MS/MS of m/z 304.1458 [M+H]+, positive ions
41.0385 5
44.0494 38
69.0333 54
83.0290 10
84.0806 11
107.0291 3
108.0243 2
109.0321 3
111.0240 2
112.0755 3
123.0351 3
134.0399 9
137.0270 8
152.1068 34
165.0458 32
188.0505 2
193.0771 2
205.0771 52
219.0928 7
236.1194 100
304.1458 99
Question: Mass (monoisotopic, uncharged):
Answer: 303.1383
Question: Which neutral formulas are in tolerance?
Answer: C16H18FN3O2 (+0.7 ppm), C13H22ClF4N (+2.7 ppm), C11H19ClFN7 (+3.5 ppm); 14 CHNOPSFCl formulas within 5 ppm
Question: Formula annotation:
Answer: C16H18FN3O2
Question: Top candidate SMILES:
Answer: CN(CC1CN(c2nc3ccc(F)cc3o2)C1)C(=O)C1CC1
Question: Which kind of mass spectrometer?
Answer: Orbitrap ID-X, MSn scans merged into one pseudo-MS2
Question: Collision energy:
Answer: merged NCE 20/30/40/45/60
